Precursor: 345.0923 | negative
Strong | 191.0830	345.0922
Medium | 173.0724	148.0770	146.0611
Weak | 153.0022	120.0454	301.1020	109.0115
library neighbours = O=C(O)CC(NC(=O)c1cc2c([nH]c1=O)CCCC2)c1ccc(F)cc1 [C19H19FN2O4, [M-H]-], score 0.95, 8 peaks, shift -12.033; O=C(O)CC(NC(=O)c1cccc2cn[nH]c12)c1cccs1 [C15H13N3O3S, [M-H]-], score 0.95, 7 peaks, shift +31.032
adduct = [M-H]-
neutral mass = 346.0987
formula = C17H18N2O4S
smiles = O=C(O)CC(NC(=O)c1cc2c([nH]c1=O)CCCC2)c1cccs1
instrument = Bruker timsTOF Pro 2
collision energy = 20/40/60 eV combined
ccs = 185.6
